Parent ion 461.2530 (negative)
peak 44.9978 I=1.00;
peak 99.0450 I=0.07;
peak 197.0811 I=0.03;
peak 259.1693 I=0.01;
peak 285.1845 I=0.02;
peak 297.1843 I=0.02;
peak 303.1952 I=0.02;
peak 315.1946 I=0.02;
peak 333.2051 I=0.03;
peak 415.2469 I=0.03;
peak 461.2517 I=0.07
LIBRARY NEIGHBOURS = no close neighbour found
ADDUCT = [M+HCOO]-
NEUTRAL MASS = 416.2563
FORMULA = C25H36O5
FRAGMENTS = 415.2469 C25H35O5-, 99.0450 C5H7O2-, 44.9978 CHO2-
CLASS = Prenol lipids / Diterpenoids
NP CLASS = Terpenoids / Sesquiterpenoids / Bisabolane sesquiterpenoids
SMILES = CC(C)=CCCC1(C)C=CC(OC(=O)C=C(C)C)C(C)(O)C=CC(=O)C(CO)=CC1
NAME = vibsanin B
MAIN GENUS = Viburnum
INSTRUMENT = Orbitrap ID-X, MSn scans merged into one pseudo-MS2
COLLISION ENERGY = merged NCE 15/20/40/60
